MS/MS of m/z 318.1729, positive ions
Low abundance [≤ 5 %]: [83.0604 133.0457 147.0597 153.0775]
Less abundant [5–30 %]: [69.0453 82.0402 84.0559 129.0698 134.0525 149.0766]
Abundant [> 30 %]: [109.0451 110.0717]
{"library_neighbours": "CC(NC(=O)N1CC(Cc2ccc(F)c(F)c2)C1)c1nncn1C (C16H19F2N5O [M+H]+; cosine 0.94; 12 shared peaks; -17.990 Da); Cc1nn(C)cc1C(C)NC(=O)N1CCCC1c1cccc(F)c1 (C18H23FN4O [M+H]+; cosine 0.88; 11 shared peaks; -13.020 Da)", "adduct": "[M+H]+", "candidate_formulas": "C16H20FN5O (+1.4 ppm), C12H25F2NO6 (+2.0 ppm), C8H24FN7O3S (+3.4 ppm), C15H25ClFN3O (-4.4 ppm), C16H23N5S (-5.7 ppm); 25 CHNOPSFCl formulas within 10 ppm", "formula": "C16H20FN5O", "fragments": "149.0766 C10H10F+; 110.0717 C5H8N3+; 109.0451 C7H6F+; 84.0559 C3H6N3+; 69.0453 C3H5N2+", "smiles": "CC(NC(=O)N1CCC(c2cccc(F)c2)C1)c1nncn1C", "instrument": "Bruker timsTOF Pro 2", "collision_energy": "60 eV", "ccs": "178.8"}
